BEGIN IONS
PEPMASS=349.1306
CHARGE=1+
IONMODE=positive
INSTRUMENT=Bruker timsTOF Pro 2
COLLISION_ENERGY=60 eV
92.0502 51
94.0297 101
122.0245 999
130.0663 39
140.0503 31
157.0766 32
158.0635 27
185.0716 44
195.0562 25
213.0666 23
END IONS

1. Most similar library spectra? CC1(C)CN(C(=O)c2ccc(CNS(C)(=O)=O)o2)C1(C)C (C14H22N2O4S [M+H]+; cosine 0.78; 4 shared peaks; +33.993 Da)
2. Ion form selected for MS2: [M+H]+
3. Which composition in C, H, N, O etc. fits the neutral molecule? C19H16N4O3
4. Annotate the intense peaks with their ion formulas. 185.0716 C11H9N2O+; 122.0245 C6H4NO2+; 94.0297 C5H4NO+; 92.0502 C6H6N+
5. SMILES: O=C(NCc1ccccn1)c1cccc(NC(=O)c2ccc(O)nc2)c1
